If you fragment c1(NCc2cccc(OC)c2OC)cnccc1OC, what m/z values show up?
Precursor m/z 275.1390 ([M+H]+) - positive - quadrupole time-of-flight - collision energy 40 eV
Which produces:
Product m/z: 121.0399 123.0557 124.0631 125.0711 135.0443 136.0522 227.0823 245.0925
int: 208 327 252 471 225 1000 267 397
CCS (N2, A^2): 164.8
